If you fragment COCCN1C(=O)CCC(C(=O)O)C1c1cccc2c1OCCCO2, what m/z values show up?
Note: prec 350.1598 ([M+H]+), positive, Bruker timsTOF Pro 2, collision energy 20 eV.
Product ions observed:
189.0922 3 C12H13O2+
215.0714 12 C13H11O3+
257.0815 61 C15H13O4+
274.1450 19 C16H20NO3+
300.1242 100 C17H18NO4+
306.1712 20 C17H24NO4+
314.1395 2 C18H20NO4+
318.1347 43 C17H20NO5+
332.1497 46 C18H22NO5+
350.1609 49 C18H24NO6+
